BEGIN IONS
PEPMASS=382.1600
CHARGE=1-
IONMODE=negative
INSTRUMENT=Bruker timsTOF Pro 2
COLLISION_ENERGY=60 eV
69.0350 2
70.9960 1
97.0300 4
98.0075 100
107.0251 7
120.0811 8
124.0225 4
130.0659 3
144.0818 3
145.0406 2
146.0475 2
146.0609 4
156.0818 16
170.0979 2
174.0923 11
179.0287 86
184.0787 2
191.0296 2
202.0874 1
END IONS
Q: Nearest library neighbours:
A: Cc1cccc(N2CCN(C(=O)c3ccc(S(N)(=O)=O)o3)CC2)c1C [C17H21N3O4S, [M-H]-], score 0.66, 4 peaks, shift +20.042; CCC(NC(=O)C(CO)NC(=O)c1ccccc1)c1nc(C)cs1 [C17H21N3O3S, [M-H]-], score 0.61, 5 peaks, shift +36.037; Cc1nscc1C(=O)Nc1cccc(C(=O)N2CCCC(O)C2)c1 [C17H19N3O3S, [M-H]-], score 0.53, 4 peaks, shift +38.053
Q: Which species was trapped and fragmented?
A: [M-H]-
Q: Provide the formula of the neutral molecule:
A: C21H25N3O2S
Q: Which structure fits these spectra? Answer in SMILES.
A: c1ccc(C)c(C)c1N1CC(C(=O)NC2(c3nc(C)cs3)CCC2)CC1=O
